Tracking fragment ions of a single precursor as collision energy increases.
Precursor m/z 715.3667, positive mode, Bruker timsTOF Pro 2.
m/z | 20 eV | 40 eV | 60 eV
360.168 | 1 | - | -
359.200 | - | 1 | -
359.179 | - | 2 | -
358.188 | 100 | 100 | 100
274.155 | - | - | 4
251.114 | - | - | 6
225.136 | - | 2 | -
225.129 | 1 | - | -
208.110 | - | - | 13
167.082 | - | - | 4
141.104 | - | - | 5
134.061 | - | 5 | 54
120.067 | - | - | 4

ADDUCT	[2M+H]+
FRAGMENTS	358.188 C18H24N5O3+; 208.110 C10H14N3O2+; 134.061 C8H8NO+
FORMULA	C18H23N5O3
SMILES	Cc1noc(C2CN(C3CN(C(=O)Cc4ccncc4C)C3)CCO2)n1
